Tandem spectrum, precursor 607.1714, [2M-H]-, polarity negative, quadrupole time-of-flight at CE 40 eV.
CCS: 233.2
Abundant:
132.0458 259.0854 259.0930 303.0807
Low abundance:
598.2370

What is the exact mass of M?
304.0882
Top-ranked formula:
C15H16N2O3S
Suggested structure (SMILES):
CC(C)c1ncc(C(=O)Nc2ccc(CC(=O)O)cc2)s1
